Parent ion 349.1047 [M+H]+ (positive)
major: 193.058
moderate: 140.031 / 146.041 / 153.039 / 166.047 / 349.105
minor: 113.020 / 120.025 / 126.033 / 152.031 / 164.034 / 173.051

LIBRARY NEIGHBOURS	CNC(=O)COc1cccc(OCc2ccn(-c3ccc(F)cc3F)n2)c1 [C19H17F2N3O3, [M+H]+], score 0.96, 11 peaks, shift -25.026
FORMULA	C15H14F2N6S
PRECURSOR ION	C15H15F2N6S+
SMILES	C=CCn1c(N)nnc1SCc1ccn(-c2ccc(F)cc2F)n1
NAME	5-({[1-(2,4-difluorophenyl)-1H-pyrazol-3-yl]methyl}sulfanyl)-4-(prop-2-en-1-yl)-4H-1,2,4-triazol-3-amine
INSTRUMENT	Bruker timsTOF Pro 2
COLLISION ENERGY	stepped 20/40/60 eV
CCS	176.0
